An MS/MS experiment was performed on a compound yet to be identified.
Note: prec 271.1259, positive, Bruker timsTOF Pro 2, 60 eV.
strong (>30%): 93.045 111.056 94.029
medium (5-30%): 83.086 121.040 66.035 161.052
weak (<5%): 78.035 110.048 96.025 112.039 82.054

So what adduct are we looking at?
[M+H]+
Best-fit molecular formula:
C13H16F2N2O2
Predicted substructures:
amide, pyridine
SMILES:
O=C(Nc1ncccc1OC(F)F)C1CCCCC1
Q: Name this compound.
N-[3-(difluoromethoxy)pyridin-2-yl]cyclohexanecarboxamide
